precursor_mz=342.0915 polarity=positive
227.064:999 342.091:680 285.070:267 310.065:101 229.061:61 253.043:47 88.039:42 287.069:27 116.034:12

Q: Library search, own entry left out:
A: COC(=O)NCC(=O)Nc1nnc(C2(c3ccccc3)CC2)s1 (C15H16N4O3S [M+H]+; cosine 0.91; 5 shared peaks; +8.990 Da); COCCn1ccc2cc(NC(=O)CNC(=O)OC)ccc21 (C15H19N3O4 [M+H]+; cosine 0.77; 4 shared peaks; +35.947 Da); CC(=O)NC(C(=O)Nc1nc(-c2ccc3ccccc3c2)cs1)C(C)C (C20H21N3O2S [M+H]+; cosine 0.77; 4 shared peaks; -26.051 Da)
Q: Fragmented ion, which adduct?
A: [M+H]+
Q: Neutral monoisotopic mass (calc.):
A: 341.0834
Q: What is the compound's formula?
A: C17H15N3O3S
Q: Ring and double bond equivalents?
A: 12
Q: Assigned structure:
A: COC(=O)NCC(=O)Nc1nc(-c2ccc3ccccc3c2)cs1
Q: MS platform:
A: Bruker timsTOF Pro 2
Q: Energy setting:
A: 20 eV
Q: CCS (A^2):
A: 181.1
